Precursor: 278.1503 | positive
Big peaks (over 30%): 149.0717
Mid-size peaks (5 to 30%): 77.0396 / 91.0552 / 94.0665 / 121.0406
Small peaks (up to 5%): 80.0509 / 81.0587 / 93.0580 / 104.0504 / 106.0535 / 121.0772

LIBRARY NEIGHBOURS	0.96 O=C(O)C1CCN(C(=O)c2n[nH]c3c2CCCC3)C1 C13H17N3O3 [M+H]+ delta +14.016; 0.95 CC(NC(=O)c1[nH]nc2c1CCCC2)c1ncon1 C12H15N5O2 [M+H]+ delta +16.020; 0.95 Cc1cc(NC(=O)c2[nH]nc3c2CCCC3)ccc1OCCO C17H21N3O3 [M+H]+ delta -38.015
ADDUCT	[M+H]+
FORMULA	C14H19N3O3
FRAGMENTS	149.0717 C8H9N2O+; 121.0406 C6H5N2O+; 94.0665 C6H8N+; 77.0396 C6H5+
GROUPS	carboxylic acid, amide, pyrazole
SMILES	O=C(NC1CCC(C(=O)O)C1)c1n[nH]c2c1CCCC2
NAME	3-(4,5,6,7-tetrahydro-1H-indazole-3-amido)cyclopentane-1-carboxylic acid
INSTRUMENT	Bruker timsTOF Pro 2
COLLISION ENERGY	60 eV
CCS	163.5
